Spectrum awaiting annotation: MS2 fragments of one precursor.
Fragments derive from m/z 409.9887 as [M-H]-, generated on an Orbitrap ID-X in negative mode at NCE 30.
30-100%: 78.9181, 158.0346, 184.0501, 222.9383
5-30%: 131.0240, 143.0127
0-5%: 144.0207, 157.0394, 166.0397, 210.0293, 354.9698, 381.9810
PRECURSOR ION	C17H9BrN5O3-
FRAGMENTS	78.9181 Br-
FORMULA	C17H10BrN5O3
SMILES	O=C(Nc1ccc(-n2cnnn2)cc1)c1cc(=O)c2ccc(Br)cc2o1
